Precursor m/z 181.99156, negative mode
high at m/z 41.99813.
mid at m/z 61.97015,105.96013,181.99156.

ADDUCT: [M-H]-
FORMULA: C7H5NO3S
FRAGMENTS: 105.96013 CNO3S-, 61.97015 NOS-, 41.99813 CNO-
RDBE: 6
SMILES: O=C1NS(=O)(=O)c2ccccc21
NAME: saccharin
INSTRUMENT: Orbitrap ID-X
COLLISION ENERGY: NCE 45%
